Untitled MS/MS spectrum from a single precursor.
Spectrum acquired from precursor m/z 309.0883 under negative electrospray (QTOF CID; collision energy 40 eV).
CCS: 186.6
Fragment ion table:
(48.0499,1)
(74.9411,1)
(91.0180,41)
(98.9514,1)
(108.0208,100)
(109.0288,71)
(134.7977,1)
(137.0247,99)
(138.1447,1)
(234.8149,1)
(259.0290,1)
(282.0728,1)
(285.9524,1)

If [M-H]- is correct, the neutral compound is 309.0883 + 1.0073 = 310.0956 Da.
Of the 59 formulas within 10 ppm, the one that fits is C17H14N2O4 (+0.7 ppm, RDBE 12).
Explained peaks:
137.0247 C7H5O3-, loss of C10H8N2O
109.0288 C6H5O2-, loss of C11H8N2O2
108.0208 C6H4O2-, loss of C11H9N2O2
91.0180 C6H3O-, loss of C11H10N2O3
Candidate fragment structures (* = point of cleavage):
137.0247 *Oc1ccc2c(c1)OCO2
In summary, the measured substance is N#Cc1cccc(C(=O)NCCOc2ccc3c(c2)OCO3)c1, of composition C17H14N2O4.
